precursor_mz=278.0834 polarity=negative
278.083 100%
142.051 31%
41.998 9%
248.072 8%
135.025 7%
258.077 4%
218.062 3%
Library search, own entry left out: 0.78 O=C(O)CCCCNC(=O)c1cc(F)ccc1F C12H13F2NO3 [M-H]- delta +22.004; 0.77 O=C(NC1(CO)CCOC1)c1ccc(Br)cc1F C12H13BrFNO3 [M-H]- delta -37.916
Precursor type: [M-H]-
What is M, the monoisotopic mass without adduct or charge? 279.0907
Possible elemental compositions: C14H14FNO4 (0.0 ppm), C12H16F3NOS (+0.7 ppm), C6H16ClF2N5O3 (-1.1 ppm), C17H13NO3 (+4.1 ppm), C8H18N5O2PS (-4.3 ppm); 17 CHNOPSFCl formulas within 5 ppm
Identify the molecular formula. C14H14FNO4
rdbe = 8
Top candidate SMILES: O=C(NC1(CO)CCOC1)c1cc(F)cc2ccoc12
Which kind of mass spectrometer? Orbitrap ID-X
Collision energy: NCE 20%
